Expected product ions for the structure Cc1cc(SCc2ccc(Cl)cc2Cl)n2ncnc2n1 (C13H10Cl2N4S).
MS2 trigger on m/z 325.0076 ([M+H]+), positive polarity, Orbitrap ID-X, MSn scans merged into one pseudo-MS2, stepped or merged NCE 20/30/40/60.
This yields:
BIG PEAKS [>30%]: 89.0384 158.9761 325.0075 | MID-SIZE PEAKS [5-30%]: 72.9838 98.9994 122.9994 124.0073 166.0306 | SMALL PEAKS [<5%]: 62.0150 63.0228 88.0306 96.9838 122.0584 132.9605
